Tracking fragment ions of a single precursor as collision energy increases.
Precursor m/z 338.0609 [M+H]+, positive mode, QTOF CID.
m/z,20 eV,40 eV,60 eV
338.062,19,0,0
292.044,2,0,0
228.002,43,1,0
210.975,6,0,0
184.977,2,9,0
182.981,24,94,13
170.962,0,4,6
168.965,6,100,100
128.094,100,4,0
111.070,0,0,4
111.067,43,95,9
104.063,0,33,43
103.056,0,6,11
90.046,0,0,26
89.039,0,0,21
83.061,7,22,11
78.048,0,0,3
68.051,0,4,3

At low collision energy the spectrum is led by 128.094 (C4H10N5+); at high energy, 168.965 (C7H6Br+) takes over.
Assigned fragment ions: 228.002 C9H11BrNO+; 182.981 C8H8Br+; 168.965 C7H6Br+; 128.094 C4H10N5+; 111.067 C4H7N4+; 104.063 C8H8+; 103.056 C8H7+; 90.046 C7H6+. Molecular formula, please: C13H16BrN5O. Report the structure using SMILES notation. CC(C)(NC(=O)CCc1ccc(Br)cc1)c1nnn[nH]1.
